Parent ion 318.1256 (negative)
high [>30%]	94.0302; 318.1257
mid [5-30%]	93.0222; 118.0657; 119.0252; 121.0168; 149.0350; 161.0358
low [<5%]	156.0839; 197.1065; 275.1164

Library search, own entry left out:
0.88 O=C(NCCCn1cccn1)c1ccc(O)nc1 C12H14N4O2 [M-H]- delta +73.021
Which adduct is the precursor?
[M-H]-
What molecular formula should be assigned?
C19H17N3O2
Which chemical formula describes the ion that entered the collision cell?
C19H16N3O2-
Can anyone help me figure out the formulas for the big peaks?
161.0358 C8H5N2O2-; 149.0350 C7H5N2O2-; 119.0252 C6H3N2O-; 94.0302 C5H4NO-; 93.0222 C5H3NO-
Canonical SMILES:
c1ccc(C2c3cccn3CCN2C(=O)c2ccc(O)nc2)cc1
Instrument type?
Bruker timsTOF Pro 2
Collision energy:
40 eV
CCS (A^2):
182.8
